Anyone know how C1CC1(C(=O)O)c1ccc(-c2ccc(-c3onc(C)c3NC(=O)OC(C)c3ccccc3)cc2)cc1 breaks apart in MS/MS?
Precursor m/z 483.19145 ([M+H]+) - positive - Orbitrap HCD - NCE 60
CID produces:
strong (>30%): 105.06982 [C8H9+]
medium (5-30%): 79.05413 [C6H7+] 103.05419 [C8H7+] 191.08577 [C15H11+] 244.11255 [C18H14N+] 265.08630 290.11810 [C19H16NO2+]
weak (<5%): 95.04905 217.10150
